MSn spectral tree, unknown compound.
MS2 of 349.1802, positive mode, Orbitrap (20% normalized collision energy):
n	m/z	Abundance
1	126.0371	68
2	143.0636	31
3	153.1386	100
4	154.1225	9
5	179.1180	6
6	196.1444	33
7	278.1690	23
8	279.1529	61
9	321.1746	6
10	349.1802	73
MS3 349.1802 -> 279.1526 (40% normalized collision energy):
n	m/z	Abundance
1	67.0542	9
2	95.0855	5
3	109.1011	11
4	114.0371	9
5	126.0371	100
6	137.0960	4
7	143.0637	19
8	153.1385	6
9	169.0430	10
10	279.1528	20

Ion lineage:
C16H25N6OS+ -(CH2N4)-> C15H23N2OS+
By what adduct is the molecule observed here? [M+H]+. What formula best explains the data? C16H24N6OS. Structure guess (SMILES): Cc1csc(CCNC(=O)CC2(Cn3cnnn3)CCCCC2)n1.
